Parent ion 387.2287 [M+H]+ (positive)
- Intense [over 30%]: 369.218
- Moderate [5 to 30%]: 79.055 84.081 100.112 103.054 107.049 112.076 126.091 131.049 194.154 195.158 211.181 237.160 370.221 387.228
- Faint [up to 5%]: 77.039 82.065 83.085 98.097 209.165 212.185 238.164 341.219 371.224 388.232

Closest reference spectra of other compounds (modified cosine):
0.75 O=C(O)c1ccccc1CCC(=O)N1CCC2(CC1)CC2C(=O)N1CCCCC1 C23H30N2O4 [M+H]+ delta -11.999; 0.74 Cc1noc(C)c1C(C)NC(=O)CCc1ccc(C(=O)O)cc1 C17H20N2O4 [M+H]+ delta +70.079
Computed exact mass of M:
386.2206
Which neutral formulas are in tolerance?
C15H27F5N6 (-0.8 ppm), C22H36ClFS (+1.0 ppm), C22H30N2O4 (+2.2 ppm), C14H34N4O6S (+3.9 ppm); 59 CHNOPSFCl formulas within 10 ppm
Q: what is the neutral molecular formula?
C22H30N2O4
Product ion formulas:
369.218 C22H29N2O3+, 237.160 C13H21N2O2+, 194.154 C12H20NO+, 112.076 C6H10NO+, 100.112 C6H14N+
Neutral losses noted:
H2O (water) to 369.218
Molecule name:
4-[4-(3-methylpiperidine-1-carbonyl)piperidin-1-yl]-4-oxo-2-phenylbutanoic acid
SMILES:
CC1CCCN(C(=O)C2CCN(C(=O)CC(C(=O)O)c3ccccc3)CC2)C1
Which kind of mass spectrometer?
Bruker timsTOF Pro 2
Collision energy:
20/40/60 eV combined
CCS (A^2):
195.3
